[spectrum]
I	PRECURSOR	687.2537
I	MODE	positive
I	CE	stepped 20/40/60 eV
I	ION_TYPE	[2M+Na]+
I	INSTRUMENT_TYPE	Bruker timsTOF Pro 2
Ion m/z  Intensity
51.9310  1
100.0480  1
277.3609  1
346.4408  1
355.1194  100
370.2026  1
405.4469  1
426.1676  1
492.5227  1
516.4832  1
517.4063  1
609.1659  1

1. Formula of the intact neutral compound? C16H20N4O2S
2. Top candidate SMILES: N1(C(=O)c2c[nH]nc2-c2ccsc2)CCC(N2CCOCC2)C1
